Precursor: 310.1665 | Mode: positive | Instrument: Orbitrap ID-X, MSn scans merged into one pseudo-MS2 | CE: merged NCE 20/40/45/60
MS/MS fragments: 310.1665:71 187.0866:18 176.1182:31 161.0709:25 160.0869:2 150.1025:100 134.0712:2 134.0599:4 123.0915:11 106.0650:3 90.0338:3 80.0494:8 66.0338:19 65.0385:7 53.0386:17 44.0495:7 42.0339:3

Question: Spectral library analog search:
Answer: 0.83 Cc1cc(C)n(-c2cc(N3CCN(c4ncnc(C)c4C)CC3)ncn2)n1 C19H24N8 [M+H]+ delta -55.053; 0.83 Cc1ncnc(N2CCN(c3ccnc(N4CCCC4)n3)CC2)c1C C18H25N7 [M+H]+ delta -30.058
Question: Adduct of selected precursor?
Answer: [M+H]+
Question: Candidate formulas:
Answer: C9H21ClFN9 (-0.1 ppm), C17H19N5O (+0.9 ppm), C15H24N3O2P (-4.5 ppm); 9 CHNOPSFCl formulas within 5 ppm
Question: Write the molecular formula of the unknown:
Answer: C17H19N5O
Question: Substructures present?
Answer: benzene ring, piperazine, pyrimidine
Question: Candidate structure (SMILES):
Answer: Cc1ncnc(N2CCN(c3nc4ccccc4o3)CC2)c1C
